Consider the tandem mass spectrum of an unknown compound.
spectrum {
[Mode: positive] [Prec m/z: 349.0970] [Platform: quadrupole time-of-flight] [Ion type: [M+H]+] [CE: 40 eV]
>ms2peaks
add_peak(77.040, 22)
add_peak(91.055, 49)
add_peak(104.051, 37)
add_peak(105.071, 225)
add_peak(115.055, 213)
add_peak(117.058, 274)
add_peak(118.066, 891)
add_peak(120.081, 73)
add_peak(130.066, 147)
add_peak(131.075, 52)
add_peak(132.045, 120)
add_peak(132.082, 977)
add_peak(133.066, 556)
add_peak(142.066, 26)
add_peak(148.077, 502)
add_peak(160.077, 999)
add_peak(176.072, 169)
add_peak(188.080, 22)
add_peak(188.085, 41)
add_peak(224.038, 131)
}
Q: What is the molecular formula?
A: C15H16N4O4S
Q: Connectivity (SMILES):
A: O=C1CCCc2cc(S(=O)(=O)Nc3nnc(C4CC4)o3)ccc2N1
